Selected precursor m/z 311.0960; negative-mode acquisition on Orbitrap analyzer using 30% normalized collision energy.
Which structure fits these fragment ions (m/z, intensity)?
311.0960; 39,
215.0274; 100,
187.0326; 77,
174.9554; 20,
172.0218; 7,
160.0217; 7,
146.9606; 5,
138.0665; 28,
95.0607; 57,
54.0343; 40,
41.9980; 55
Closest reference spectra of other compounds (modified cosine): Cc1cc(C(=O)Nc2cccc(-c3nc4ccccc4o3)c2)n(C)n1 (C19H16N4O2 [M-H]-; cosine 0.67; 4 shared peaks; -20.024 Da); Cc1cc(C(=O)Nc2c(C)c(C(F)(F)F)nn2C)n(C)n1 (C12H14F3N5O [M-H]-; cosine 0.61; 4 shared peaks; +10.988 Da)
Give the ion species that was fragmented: [M-H]-
Monoisotopic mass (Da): 312.1045
Which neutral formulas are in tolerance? C8H15ClF2N8O (+2.4 ppm), C15H18ClFN2O2 (-2.6 ppm), C10H21ClN4O3S (+3.2 ppm), C16H16N4OS (-3.9 ppm); 26 CHNOPSFCl formulas within 5 ppm
Formula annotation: C16H16N4OS
State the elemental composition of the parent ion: C16H15N4OS-
Fragment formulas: 215.0274 C11H7N2OS-, 187.0326 C10H7N2S-, 95.0607 C5H7N2-
Connectivity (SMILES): c1c(C)nn(C)c1C(=O)NCc1cccnc1-c1ccsc1
